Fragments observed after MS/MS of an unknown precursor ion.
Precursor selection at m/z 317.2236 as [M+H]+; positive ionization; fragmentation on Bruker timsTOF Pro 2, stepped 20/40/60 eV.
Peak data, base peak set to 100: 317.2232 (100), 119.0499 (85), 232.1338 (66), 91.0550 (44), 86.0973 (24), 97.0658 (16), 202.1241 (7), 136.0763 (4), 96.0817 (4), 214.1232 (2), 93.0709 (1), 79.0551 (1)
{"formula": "C19H28N2O2", "smiles": "Cc1cccc(C(=O)NCC2(N3CCCCC3)CCOCC2)c1", "name": "3-methyl-N-{[4-(piperidin-1-yl)oxan-4-yl]methyl}benzamide"}
